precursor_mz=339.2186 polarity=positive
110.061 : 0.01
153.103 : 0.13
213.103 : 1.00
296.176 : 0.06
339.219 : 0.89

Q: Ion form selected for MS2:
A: [M+H]+
Q: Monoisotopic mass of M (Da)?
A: 338.2107
Q: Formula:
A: C20H26N4O
Q: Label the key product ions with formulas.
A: 296.176 C18H22N3O+; 213.103 C13H13N2O+; 153.103 C8H13N2O+
Q: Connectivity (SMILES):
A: Cc1cc(C(=O)N2CCC3(CN(C)C3)C2)c(C)n1Cc1ccncc1
Q: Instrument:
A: Bruker timsTOF Pro 2
Q: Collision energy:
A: 20 eV
Q: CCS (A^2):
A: 188.9
